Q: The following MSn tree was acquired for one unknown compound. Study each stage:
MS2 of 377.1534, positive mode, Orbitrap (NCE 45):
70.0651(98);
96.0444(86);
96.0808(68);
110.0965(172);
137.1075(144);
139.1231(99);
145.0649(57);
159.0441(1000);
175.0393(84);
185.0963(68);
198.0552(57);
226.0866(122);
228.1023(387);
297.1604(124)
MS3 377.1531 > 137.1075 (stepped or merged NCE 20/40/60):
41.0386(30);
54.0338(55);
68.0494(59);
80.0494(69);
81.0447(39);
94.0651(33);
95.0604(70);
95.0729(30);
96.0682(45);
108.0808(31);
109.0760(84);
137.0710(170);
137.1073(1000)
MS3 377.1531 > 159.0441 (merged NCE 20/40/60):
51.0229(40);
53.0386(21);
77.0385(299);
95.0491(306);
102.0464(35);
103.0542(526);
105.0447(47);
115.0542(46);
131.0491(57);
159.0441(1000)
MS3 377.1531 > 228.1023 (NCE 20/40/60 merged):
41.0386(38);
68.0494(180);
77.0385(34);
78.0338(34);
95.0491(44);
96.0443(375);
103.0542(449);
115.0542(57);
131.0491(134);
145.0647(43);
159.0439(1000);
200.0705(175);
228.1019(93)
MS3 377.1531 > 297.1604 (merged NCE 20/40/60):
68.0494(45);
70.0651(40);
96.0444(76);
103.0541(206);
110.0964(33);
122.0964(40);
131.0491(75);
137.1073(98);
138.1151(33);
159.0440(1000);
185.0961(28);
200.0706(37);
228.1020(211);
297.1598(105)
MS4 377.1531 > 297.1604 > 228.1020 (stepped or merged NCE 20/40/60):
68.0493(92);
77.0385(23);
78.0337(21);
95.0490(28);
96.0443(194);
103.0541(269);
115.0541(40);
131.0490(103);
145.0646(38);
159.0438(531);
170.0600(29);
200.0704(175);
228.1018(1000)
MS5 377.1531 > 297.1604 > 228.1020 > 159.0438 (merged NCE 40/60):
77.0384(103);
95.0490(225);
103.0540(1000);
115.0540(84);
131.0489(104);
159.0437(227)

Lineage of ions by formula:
C19H25N2O4S+ -(C11H12O4S)-> C8H13N2+
C19H25N2O4S+ -(C9H18N2O2S)-> C10H7O2+
C19H25N2O4S+ -(C5H11NO2S)-> C14H14NO2+
C19H25N2O4S+ -(CH4O2S)-> C18H21N2O2+ -(C4H7N)-> C14H14NO2+ -(C4H7N)-> C10H7O2+
- Adduct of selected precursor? [M+H]+
- Formula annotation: C19H24N2O4S
- Candidate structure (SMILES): CS(=O)(=O)Cc1c(C(=O)N2CCC(N3CCCC3)C2)oc2ccccc12
